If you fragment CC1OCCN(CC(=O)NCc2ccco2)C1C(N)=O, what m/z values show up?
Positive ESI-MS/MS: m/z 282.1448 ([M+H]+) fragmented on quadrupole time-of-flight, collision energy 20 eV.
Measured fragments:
strong (>30%): 237.1239 [C12H17N2O3+]
medium (5-30%): 81.0336 [C5H5O+] 100.0754 [C5H10NO+] 112.0759 [C6H10NO+] 156.0904 [C7H12N2O2+] 157.0979 [C7H13N2O2+] 282.1461 [C13H20N3O4+]
CCS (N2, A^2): 165.4
